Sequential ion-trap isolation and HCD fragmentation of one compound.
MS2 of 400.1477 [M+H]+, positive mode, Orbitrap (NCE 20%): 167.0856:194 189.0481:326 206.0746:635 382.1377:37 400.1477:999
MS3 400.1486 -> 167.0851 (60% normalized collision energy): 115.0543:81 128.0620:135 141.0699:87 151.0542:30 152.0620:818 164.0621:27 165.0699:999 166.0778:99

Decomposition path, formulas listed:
C24H22N3OS+ -(C11H11N3OS)-> C13H11+
Neutral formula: C24H21N3OS
Identify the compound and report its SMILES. O=C(NCCc1csc(-c2ccccn2)n1)C(c1ccccc1)c1ccccc1
